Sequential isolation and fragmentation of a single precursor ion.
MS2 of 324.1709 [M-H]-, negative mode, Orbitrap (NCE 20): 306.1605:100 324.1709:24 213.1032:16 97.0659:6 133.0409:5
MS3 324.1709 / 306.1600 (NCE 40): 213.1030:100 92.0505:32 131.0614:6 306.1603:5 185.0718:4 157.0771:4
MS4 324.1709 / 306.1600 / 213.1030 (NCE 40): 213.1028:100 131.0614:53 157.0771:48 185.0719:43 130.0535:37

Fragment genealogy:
C19H22N3O2-, minus H2O gives C19H20N3O-, minus C6H7N gives C13H13N2O-
Chemical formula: C19H23N3O2
Into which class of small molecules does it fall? Benzenoids > Benzene and substituted derivatives > Anilides
Resolved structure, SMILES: Nc1ccccc1NC(=O)CCCCCC(=O)Nc1ccccc1
